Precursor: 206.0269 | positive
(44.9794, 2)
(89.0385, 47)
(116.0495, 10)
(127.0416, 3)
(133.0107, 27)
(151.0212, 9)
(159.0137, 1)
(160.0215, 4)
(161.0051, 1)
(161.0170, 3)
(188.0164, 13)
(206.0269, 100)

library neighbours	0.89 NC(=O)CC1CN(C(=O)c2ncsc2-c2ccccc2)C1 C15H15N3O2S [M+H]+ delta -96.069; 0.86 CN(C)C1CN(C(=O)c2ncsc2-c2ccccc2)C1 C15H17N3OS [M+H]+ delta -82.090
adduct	[M+H]+
candidate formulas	C10H7NO2S (-0.6 ppm), C8HF2N5 (-1.8 ppm), C5H8ClN5S (+3.6 ppm); 5 CHNOPSFCl formulas within 5 ppm
formula	C10H7NO2S
fragments	188.0164 C10H6NOS+, 160.0215 C9H6NS+
rdbe	8
smiles	c1ccccc1-c1scnc1C(=O)O
instrument	Orbitrap ID-X
collision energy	merged NCE 15/20/60
